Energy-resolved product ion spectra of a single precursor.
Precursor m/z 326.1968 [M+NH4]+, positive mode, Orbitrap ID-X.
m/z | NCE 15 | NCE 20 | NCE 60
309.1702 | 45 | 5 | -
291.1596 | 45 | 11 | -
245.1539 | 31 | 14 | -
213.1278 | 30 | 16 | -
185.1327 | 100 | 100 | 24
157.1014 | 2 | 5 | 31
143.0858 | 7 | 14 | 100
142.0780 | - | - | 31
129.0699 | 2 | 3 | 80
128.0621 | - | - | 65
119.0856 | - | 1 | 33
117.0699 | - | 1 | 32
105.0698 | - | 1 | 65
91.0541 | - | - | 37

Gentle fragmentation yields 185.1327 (C14H17+) as the main ion, while stronger fragmentation makes 143.0858 (C11H11+) the main ion.
{"fragments": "309.1702 C17H25O5+; 291.1596 C17H23O4+; 245.1539 C16H21O2+; 213.1278 C15H17O+; 185.1327 C14H17+; 157.1014 C12H13+; 143.0858 C11H11+; 142.0780 C11H10+", "formula": "C17H24O5", "class": "Lipids and lipid-like molecules > Prenol lipids > Terpene lactones", "smiles": "C=C1C(=O)OC2CC(C)=C(C(C)CCCOC(C)=O)C(O)C12", "name": "Inulicin", "main_genus": "Pentanema"}
